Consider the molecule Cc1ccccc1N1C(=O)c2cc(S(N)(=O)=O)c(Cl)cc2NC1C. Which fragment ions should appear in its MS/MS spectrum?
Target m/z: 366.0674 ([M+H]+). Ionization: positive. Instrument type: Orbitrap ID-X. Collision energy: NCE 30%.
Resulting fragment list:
| m/z | rel. int. |
|---|---|
| 154.052 | 6 |
| 258.994 | 100 |
| 277.005 | 3 |
